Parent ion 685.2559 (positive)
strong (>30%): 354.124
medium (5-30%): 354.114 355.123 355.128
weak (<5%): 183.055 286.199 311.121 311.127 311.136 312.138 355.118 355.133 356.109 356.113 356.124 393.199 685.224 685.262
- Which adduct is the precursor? [2M+Na]+
- Empirical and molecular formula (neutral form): C17H18FN3O3
- Unsaturation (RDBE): 10
- Which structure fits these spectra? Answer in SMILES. COc1ccc(F)cc1C(C)NC(=O)c1cc(=O)[nH]c(C2CC2)n1
- Instrument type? Bruker timsTOF Pro 2
- CE: 20/40/60 eV combined
- CCS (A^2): 248.6
